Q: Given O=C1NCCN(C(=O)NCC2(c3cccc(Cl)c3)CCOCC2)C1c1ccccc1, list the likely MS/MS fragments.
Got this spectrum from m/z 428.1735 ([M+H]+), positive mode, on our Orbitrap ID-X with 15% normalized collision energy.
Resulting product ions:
TALL (over 30%): 177.103 149.108. MEDIUM (5 to 30%): 428.174 203.082 400.179 175.087. SHORT (up to 5%): 99.055.
